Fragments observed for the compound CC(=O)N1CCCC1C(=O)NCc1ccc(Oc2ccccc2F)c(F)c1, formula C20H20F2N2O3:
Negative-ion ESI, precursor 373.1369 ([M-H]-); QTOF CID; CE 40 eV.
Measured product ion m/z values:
205.0468;100 [C12H7F2O-] / 331.1270;56 [C18H17F2N2O2-] / 111.0260;9 / 138.0359;6 [C7H5FNO-] / 185.0392;5 / 303.0937;4 / 235.0914;3 / 165.0326;3
Collision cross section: 193.5
